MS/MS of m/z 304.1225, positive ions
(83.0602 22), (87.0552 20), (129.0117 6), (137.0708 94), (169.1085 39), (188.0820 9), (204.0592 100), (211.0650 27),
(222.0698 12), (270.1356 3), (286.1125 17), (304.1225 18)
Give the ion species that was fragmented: [M+H]+
Molecular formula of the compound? C14H17N5OS
Give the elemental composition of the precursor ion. C14H18N5OS+
Output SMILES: c1(C)cnn(CCC(=O)NNC(=S)Nc2ccccc2)c1
Instrument: Orbitrap ID-X
Energy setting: NCE 15
